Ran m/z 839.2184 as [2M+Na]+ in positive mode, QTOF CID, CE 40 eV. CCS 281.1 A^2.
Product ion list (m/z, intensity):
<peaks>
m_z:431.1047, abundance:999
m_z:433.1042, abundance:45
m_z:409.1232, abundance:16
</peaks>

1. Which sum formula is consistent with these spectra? C22H20N2O4S
